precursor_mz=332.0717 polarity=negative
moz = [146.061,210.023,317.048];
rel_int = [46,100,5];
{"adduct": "[M-H]-", "neutral_mass": "333.0783", "candidate_formulas": "C15H15N3O4S (+1.9 ppm), C12H13F2N3O6 (+5.2 ppm), C16H16FN3S2 (+6.0 ppm), C13H14F3N3O2S (+9.3 ppm); 75 CHNOPSFCl formulas within 10 ppm", "formula": "C15H15N3O4S", "fragments": "317.048 C14H11N3O4S-, 210.023 C9H8NO3S-, 146.061 C9H8NO-", "neutral_losses": "CH3 (a methyl radical) to 317.048", "groups": "lactam, methoxy, sulfonamide, benzene ring, pyridine", "smiles": "COc1ccc(NS(=O)(=O)c2ccc3c(c2)CC(=O)N3C)cn1", "instrument": "Bruker timsTOF Pro 2", "collision_energy": "40 eV", "ccs": "179.8"}
